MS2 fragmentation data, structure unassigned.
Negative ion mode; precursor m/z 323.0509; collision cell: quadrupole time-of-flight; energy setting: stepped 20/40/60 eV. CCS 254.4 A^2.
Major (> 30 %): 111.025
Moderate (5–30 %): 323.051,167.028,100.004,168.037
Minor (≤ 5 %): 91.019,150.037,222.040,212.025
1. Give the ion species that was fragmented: [M-H]-
2. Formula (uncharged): C14H13FN2O4S
3. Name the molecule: 2-({2-[(4-fluorophenoxy)methyl]-4-methyl-1,3-thiazol-5-yl}formamido)acetic acid
4. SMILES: Cc1nc(COc2ccc(F)cc2)sc1C(=O)NCC(=O)O
